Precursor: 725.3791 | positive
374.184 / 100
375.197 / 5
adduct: [2M+Na]+
formula: C21H25N3O2
precursor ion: C42H50N6NaO4+
instrument: Bruker timsTOF Pro 2
collision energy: stepped 20/40/60 eV
ccs: 269.8
